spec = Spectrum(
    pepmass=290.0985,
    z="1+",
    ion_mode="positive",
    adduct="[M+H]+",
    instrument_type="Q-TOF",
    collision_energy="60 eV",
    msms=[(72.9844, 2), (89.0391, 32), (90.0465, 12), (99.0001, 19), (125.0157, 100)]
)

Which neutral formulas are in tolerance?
C9H21FNO4PS (-0.2 ppm), C8H15ClF3N5O (-1.7 ppm), C13H20ClNO2S (+3.1 ppm); 42 CHNOPSFCl formulas within 10 ppm
Molecular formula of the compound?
C13H20ClNO2S
Peak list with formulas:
125.0157 C7H6Cl+; 90.0465 C7H6+; 89.0391 C7H5+
Hydrogen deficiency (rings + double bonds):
4
Propose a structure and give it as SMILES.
CCN(Cc1ccccc1Cl)C(C)CS(C)(=O)=O
